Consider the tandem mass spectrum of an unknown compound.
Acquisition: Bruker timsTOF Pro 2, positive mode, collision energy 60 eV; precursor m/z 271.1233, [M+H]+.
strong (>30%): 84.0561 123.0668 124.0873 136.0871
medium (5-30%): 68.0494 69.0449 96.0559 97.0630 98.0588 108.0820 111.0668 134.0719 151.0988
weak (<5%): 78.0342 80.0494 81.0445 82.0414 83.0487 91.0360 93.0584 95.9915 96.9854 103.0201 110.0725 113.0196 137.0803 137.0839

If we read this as [M+H]+, the neutral should be 271.1233 - 1.0073 = 270.1160 Da.
Formula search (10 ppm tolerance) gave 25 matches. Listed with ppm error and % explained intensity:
C9H12F2N8 +2.7 ppm, 97%
C11H18N4O2S +3.6 ppm, 99%
C13H16F2N2O2 -7.3 ppm, 98%
C11H18N4O2S and C13H16F2N2O2 tie on the fragments. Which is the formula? C11H18N4O2S (+3.6 ppm, RDBE 5).
Taking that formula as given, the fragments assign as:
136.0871 C7H10N3+, loss of C4H9NO2S
134.0719 C7H8N3+, loss of C4H11NO2S
124.0873 C6H10N3+, loss of C5H9NO2S
123.0668 C5H7N4+, loss of C6H12O2S
96.0559 C4H6N3+, loss of C7H13NO2S
84.0561 C3H6N3+, loss of C8H13NO2S
68.0494 C4H6N+, loss of C7H13N3O2S
Give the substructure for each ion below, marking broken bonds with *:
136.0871 *C1CCCn2nc(C)nc21
134.0719 *C1CCCn2nc(C)nc21
124.0873 *CCCn1nc(C)nc1*
96.0559 *Cn1nc(C)nc1*
Compound: 1-methyl-N-{2-methyl-5H,6H,7H,8H-[1,2,4]triazolo[1,5-a]pyridin-8-yl}cyclopropane-1-sulfonamide. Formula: C11H18N4O2S. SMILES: Cc1nc2n(n1)CCCC2NS(=O)(=O)C1(C)CC1.
